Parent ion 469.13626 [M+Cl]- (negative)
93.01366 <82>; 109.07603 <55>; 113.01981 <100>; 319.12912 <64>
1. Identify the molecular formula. C23H20F2N6O
2. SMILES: Cc1nn(-c2ccc(Nc3ccc(NC(=O)c4c(F)cccc4F)cc3)nn2)c(C)c1C
3. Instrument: Orbitrap ID-X
4. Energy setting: 60% (normalized)
